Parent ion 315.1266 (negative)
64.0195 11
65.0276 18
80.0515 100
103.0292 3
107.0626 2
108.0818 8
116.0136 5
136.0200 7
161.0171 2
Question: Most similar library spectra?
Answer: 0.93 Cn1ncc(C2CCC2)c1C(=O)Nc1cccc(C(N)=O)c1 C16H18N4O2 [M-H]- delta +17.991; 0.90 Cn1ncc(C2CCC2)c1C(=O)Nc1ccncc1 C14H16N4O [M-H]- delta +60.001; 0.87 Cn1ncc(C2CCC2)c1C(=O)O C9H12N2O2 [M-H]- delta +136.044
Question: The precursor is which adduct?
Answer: [M-H]-
Question: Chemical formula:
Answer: C16H17FN4O2
Question: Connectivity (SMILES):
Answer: Cn1ncc(C2CCC2)c1C(=O)Nc1ccc(F)c(C(N)=O)c1
Question: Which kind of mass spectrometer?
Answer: Bruker timsTOF Pro 2
Question: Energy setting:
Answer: 60 eV
Question: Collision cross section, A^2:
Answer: 176.9
